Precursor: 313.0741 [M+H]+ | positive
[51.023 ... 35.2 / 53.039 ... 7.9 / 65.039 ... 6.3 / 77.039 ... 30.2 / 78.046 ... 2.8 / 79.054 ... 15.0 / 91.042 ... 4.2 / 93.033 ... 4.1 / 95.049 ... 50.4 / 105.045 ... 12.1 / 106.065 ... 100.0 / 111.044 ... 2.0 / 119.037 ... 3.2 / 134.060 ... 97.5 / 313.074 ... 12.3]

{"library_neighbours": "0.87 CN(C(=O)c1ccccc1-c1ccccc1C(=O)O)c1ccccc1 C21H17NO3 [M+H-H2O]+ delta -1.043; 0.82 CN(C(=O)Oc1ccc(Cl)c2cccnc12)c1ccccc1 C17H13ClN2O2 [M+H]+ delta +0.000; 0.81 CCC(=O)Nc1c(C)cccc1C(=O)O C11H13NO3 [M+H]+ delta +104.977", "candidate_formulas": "C12H10F2N4O4 (-0.6 ppm), C17H13ClN2O2 (+0.9 ppm), C14H17Cl2F3 (+2.8 ppm), C13H6F2N8 (-4.9 ppm); 35 CHNOPSFCl formulas within 5 ppm", "formula": "C17H13ClN2O2", "fragments": "134.060 C8H8NO+; 106.065 C7H8N+; 91.042 C6H5N+; 79.054 C6H7+; 77.039 C6H5+", "rdbe": "12", "groups": "carbamate; benzene ring; pyridine; aryl chloride", "smiles": "CN(C(=O)Oc1ccnc2cc(Cl)ccc12)c1ccccc1", "instrument": "Orbitrap ID-X, MSn scans merged into one pseudo-MS2", "collision_energy": "stepped or merged NCE 15/20/40/60"}
